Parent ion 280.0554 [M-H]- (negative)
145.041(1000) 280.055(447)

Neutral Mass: 281.0623
Candidate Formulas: C10H14F2NO4P (-0.6 ppm), C15H11N3OS (+1.4 ppm), C13H13FNO3P (+3.4 ppm), C9H13ClF5NO (+7.4 ppm), C17H9F2NO (-9.1 ppm); 40 CHNOPSFCl formulas within 10 ppm
Formula: C15H11N3OS
Smiles: O=C(Nc1nc(-c2ccccc2)ns1)c1ccccc1
Instrument: Bruker timsTOF Pro 2
Collision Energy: 20/40/60 eV combined
Ccs: 164.9
